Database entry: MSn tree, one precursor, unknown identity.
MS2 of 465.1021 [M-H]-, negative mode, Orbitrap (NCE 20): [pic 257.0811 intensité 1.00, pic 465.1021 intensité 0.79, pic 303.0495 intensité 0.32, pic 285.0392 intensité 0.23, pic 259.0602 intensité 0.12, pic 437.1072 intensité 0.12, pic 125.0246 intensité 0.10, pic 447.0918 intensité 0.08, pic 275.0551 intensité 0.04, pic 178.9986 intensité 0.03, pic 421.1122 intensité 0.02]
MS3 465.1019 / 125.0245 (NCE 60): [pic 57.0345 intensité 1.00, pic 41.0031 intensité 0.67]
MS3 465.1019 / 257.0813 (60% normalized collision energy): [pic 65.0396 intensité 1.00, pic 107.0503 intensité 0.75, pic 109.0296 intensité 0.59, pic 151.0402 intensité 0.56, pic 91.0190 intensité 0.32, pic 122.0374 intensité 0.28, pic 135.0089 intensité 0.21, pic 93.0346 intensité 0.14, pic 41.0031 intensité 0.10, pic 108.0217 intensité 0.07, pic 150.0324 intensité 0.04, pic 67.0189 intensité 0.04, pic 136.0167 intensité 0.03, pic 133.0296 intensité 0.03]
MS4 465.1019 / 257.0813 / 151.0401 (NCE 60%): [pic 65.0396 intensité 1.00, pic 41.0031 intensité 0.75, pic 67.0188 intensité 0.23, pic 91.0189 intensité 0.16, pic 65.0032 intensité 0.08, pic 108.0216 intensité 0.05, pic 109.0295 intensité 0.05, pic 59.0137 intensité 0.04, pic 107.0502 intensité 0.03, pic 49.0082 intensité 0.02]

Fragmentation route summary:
C21H21O12-, minus C15H16O9 gives C6H5O3-
C21H21O12-, minus C6H8O8 gives C15H13O4-, minus C7H6O gives C8H7O3-
FORMULA	C21H22O12
SMILES	O=C1c2c(O)cc(O)cc2OC(c2ccc(O)c(OC3OC(CO)C(O)C(O)C3O)c2)C1O
MAIN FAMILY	Pinaceae
